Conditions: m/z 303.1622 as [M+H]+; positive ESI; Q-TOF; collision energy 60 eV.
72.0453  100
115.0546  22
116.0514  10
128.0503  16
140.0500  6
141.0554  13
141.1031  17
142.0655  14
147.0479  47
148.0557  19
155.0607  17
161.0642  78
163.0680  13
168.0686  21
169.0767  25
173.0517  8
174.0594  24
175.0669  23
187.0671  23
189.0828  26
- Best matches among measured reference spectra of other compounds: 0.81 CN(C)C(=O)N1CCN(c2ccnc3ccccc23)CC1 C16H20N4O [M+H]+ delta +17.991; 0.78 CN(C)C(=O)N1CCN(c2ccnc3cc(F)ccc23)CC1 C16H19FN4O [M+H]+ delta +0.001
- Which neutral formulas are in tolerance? C13H20F2N4O2 (-1.7 ppm), C16H19FN4O (+2.1 ppm), C11H25F2N2O3P (-7.2 ppm); 24 CHNOPSFCl formulas within 10 ppm
- what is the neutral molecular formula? C16H19FN4O
- Ion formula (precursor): C16H20FN4O+
- Structure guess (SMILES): n1ccc(N2CCN(C(=O)N(C)C)CC2)c2cccc(F)c12
